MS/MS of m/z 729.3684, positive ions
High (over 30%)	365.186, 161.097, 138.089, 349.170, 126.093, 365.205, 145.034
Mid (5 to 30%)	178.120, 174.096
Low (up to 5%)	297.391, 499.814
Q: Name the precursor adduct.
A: [2M+H]+
Q: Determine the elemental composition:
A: C19H28N2O3S
Q: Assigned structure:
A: CC(CCC(=O)N1CCOC2(CCS(=N)(=O)CC2)C1)c1ccccc1
Q: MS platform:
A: Bruker timsTOF Pro 2
Q: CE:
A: 60 eV
Q: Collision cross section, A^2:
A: 262.1
